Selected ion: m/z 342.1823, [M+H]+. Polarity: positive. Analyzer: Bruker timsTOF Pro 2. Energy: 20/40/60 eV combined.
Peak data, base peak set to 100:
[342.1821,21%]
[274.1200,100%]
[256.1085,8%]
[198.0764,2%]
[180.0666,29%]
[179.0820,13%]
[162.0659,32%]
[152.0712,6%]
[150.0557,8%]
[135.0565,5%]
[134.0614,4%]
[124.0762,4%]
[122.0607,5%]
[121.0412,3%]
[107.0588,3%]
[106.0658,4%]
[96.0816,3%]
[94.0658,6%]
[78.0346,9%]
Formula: C19H23N3O3
Smiles: O=C(c1coc(C2CCOCC2)n1)N(c1ccccn1)C1CCCC1
